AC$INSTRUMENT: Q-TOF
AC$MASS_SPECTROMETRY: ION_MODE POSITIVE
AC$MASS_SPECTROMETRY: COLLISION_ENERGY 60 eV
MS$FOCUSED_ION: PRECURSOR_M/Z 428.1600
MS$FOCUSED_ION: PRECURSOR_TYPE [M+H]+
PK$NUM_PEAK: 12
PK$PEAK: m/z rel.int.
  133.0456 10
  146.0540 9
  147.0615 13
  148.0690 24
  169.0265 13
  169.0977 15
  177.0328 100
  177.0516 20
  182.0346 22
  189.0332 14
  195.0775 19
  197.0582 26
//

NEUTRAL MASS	427.1519
PRECURSOR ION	C20H22F4N3O3+
FRAGMENTS	195.0775 C9H11N2O3+; 177.0516 C11H7F2+; 177.0328 C8H5F4+; 169.0265 C9H4F3+
FORMULA	C20H21F4N3O3
RDBE	10
GROUPS	urea; benzene ring; trifluoromethyl; aryl fluoride
SMILES	c1c(F)cc(C2(CNC(=O)Nc3cc(C4CCOCC4)on3)CC2)cc1C(F)(F)F
